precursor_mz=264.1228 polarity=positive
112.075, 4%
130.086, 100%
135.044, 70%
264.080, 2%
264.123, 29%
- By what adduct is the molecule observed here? [M+H]+
- Provide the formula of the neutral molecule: C14H17NO4
- Which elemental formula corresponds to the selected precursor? C14H18NO4+
- Write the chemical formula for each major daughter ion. 135.044 C8H7O2+; 130.086 C6H12NO2+; 112.075 C6H10NO+
- Which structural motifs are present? carboxylic acid; amide; phenol; benzene ring; piperidine
- Name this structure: 1-(2-hydroxy-5-methylbenzoyl)piperidine-4-carboxylic acid
- Structure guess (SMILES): Cc1ccc(O)c(C(=O)N2CCC(C(=O)O)CC2)c1
- Which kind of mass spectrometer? Orbitrap ID-X
- Which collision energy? 20% (normalized)
